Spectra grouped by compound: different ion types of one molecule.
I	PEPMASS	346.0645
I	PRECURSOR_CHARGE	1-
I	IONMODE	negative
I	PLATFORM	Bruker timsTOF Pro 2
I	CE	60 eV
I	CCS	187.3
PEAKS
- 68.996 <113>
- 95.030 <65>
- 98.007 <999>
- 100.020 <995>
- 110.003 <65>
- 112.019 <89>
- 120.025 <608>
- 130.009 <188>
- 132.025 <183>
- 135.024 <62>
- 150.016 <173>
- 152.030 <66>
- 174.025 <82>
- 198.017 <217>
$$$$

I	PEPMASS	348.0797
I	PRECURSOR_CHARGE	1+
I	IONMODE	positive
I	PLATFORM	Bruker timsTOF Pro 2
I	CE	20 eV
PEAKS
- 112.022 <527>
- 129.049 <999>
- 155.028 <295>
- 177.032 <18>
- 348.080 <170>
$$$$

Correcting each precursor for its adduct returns 347.0718 from 346.0645 as [M-H]-, 347.0724 from 348.0797 as [M+H]+.
{"formula": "C14H13F4N3OS", "fragments": "from the [M-H]- precursor, 198.017 C9H3F3NO-, 130.009 C8HFN-, 120.025 C7H3FN-, 100.020 C7H2N-, 98.007 C4H4NS-", "smiles": "Cc1csc(CNC(=O)NC(c2ccc(F)cc2)C(F)(F)F)n1"}
